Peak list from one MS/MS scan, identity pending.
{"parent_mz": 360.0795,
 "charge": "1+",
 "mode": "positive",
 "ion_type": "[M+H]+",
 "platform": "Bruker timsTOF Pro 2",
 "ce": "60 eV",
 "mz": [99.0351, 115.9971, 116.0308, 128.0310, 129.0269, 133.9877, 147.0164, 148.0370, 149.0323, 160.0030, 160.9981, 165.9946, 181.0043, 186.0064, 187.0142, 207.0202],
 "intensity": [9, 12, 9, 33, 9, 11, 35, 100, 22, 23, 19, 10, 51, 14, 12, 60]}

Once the [M+H]+ adduct is accounted for, M = 360.0795 - 1.0073 = 359.0722 Da.
formula_candidates=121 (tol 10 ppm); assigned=C15H13F4N3OS; error=+1.9 ppm; rdbe=9
Assigned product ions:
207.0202 C7H6F3N2S+, loss of C8H8FNO
181.0043 C5H4F3N2S+, loss of C10H10FNO
160.9981 C5H3F2N2S+, loss of C10H11F2NO
149.0323 C5H4F3N2+, loss of C10H10FNOS
147.0164 C5H2F3N2+, loss of C10H12FNOS
For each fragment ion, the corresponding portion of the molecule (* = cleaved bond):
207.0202 *C(C)Sc1nccc(C(F)(F)F)n1
181.0043 *Sc1nccc(C(F)(F)F)n1
149.0323 *c1nccc(C(F)(F)F)n1
147.0164 *c1nccc(C(F)(F)F)n1
These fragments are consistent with N-(3-fluoro-4-methylphenyl)-2-{[4-(trifluoromethyl)pyrimidin-2-yl]sulfanyl}propanamide, C15H13F4N3OS (Cc1ccc(NC(=O)C(C)Sc2nccc(C(F)(F)F)n2)cc1F).
